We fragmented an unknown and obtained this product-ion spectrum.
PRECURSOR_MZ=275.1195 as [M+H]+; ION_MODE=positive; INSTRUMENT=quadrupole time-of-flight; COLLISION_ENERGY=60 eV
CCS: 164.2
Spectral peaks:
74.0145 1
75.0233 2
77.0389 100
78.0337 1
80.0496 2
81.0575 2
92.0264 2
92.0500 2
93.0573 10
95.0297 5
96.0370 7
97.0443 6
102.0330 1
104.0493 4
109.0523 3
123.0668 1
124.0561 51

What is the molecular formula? C15H15FN2O2
Resolved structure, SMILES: COc1ccc(NC(=O)CNc2ccccc2F)cc1
